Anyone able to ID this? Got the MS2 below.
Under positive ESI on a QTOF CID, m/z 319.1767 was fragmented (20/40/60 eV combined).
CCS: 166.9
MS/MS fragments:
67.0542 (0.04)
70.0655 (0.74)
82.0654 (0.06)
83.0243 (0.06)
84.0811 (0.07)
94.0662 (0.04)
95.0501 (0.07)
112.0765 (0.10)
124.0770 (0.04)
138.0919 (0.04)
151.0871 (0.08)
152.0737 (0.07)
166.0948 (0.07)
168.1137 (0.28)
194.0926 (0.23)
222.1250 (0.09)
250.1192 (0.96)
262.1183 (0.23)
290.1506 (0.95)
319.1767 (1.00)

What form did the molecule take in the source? [M+H]+. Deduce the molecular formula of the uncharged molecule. C16H22N4O3. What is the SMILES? Cc1noc(C2CCN(C(=O)C3CC(=O)N(C4CC4)C3)CC2)n1.
